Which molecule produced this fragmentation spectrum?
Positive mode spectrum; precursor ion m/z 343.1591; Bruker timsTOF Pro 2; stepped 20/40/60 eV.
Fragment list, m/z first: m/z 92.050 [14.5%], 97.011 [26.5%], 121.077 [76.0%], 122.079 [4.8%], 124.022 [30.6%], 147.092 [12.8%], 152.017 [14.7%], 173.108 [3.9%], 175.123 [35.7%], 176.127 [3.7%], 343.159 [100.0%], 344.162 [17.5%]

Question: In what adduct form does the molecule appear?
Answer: [M+H]+
Question: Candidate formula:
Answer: C18H22N4OS
Question: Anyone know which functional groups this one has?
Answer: amide; aniline nitrogen; pyridine; piperidine; thiazole
Question: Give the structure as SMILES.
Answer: Cc1ccc(N2CCC(NC(=O)c3scnc3C3CC3)CC2)nc1
